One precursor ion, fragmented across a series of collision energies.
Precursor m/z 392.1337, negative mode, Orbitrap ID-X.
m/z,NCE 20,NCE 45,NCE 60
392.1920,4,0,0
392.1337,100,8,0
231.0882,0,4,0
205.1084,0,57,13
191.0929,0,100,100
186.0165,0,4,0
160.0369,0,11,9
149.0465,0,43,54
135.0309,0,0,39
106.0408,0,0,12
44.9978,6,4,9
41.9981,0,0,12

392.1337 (C18H17F3N5O2-) is most intense at low collision energy but is overtaken by 191.0929 (C9H11N4O-) at high collision energy.
What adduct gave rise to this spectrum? [M-H]-. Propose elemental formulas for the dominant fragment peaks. 191.0929 C9H11N4O-, 149.0465 C6H5N4O-, 135.0309 C5H3N4O-, 41.9981 CNO-. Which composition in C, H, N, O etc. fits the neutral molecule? C18H18F3N5O2. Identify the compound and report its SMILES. n1(CC(=O)Nc2ccccc2C(F)(F)F)cnc2c(cnn2C(C)(C)C)c1=O.
